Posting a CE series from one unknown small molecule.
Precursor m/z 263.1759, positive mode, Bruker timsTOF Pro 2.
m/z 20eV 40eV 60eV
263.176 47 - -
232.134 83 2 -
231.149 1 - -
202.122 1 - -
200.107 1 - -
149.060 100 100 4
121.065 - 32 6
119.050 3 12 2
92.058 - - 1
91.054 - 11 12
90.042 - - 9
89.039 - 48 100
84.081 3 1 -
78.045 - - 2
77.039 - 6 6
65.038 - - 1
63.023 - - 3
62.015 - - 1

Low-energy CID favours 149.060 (C9H9O2+), whereas high-energy CID favours 89.039 (C7H5+).
ADDUCT: [M+H]+
FRAGMENTS: 232.134 C14H18NO2+; 149.060 C9H9O2+; 121.065 C8H9O+; 119.050 C8H7O+; 91.054 C7H7+; 89.039 C7H5+
FORMULA: C15H22N2O2
SMILES: CNC1CCCN(C(=O)c2cccc(COC)c2)C1
